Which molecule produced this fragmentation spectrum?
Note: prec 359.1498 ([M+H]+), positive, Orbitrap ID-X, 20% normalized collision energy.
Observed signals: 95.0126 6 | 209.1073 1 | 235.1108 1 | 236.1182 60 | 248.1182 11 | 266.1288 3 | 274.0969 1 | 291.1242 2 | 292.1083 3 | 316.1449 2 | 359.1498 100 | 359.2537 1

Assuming [M+H]+, what neutral mass results? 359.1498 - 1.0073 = 358.1425 Da.
With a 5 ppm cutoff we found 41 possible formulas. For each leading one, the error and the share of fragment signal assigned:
C11H16F2N10O2 -0.1 ppm, 100%
C13H22N6O4S +0.6 ppm, 100%
C21H18N4O2 -1.3 ppm, 100%
Coverage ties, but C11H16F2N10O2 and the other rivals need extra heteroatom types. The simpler C21H18N4O2 is right (-1.3 ppm; RDBE 15).
Reading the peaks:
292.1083 C17H14N3O2+, loss of C4H5N
248.1182 C16H14N3+, loss of C5H5NO2
236.1182 C15H14N3+, loss of C6H5NO2
95.0126 C5H3O2+, loss of C16H16N4
Which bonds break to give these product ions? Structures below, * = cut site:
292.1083 *c1c2c(nn1-c1ccccc1C)CN(C(=O)c1ccco1)C2
248.1182 *Cc1nn(-c2ccccc2C)c(-n2cccc2)c1C*
95.0126 *C(=O)c1ccco1
Taken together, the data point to Cc1ccccc1-n1nc2c(c1-n1cccc1)CN(C(=O)c1ccco1)C2 (C21H18N4O2).
